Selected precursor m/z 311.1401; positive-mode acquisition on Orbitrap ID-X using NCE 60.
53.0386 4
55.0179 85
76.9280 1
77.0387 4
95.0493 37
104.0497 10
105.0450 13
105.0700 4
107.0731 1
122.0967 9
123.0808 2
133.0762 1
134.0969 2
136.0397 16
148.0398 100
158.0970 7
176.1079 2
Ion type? [M+H]+. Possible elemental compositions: C11H24ClN4O2P (+0.9 ppm), C18H18N2O3 (+3.5 ppm), C12H20F2N2O5 (-3.9 ppm); 19 CHNOPSFCl formulas within 5 ppm. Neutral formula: C18H18N2O3. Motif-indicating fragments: 77.0387 = phenyl. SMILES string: Cc1cc(C)cc(NC(=O)CCn2c(=O)oc3ccccc32)c1.
